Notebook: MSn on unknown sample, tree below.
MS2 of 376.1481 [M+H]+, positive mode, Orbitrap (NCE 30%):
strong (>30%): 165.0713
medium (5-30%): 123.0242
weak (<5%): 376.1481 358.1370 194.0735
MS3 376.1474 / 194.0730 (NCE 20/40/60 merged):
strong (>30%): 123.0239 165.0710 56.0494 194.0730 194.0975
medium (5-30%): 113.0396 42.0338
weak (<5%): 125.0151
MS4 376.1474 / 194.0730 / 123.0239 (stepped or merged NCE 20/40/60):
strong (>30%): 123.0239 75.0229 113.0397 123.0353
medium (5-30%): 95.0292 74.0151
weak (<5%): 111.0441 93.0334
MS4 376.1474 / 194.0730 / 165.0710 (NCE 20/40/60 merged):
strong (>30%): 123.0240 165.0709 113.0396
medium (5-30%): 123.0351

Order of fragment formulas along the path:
C21H24ClFNO2+, minus C10H11FO2 gives C11H13ClN+
What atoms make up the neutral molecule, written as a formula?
C21H23ClFNO2
Identify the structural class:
Organooxygen compounds / Carbonyl compounds
Top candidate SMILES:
c1(C(=O)CCCN2CCC(O)(c3ccc(Cl)cc3)CC2)ccc(F)cc1
Give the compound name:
haloperidol
